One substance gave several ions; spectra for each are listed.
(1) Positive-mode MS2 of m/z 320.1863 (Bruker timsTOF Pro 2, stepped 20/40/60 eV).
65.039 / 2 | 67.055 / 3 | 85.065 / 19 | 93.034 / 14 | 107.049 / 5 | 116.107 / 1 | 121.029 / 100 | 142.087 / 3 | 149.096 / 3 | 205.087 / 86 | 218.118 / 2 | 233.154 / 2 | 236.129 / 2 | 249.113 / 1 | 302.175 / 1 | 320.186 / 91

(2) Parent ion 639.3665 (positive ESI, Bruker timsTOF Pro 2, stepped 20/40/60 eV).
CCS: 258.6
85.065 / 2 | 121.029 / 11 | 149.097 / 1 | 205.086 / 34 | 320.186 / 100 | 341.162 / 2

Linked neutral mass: 319.1790 from 320.1863 as [M+H]+, 319.1796 from 639.3665 as [2M+H]+
formula: C18H25NO4
fragments: from the [2M+H]+ precursor, 320.186 C18H26NO4+, 205.086 C12H13O3+, 121.029 C7H5O2+
smiles: CC1(C)CN(C(=O)c2ccc(OCC3CCCO3)cc2)CCO1
